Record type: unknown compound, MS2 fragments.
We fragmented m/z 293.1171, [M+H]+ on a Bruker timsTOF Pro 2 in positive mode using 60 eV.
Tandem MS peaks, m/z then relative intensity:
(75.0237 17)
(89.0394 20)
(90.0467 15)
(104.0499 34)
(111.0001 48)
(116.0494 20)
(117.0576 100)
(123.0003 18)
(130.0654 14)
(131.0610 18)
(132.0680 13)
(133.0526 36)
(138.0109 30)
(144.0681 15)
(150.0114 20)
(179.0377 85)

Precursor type [M+H]+; M(neutral) = 293.1171 - 1.0073 = 292.1098 Da.
Formula: C14H17ClN4O, +2.5 ppm, RDBE 8 (one of 39 candidates at 10 ppm).
Fragments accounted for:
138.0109 C7H5ClN+, loss of C7H13N3O
111.0001 C6H4Cl+, loss of C8H14N4O
104.0499 C7H6N+, loss of C7H12ClN3O
75.0237 C6H3+, loss of C8H15ClN4O
Cleavage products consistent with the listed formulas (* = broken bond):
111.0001 *c1ccccc1Cl
75.0237 *c1ccccc1*
Match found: C14H17ClN4O / c1c(C(=O)Nc2ccccc2Cl)nnn1CCC(C)C
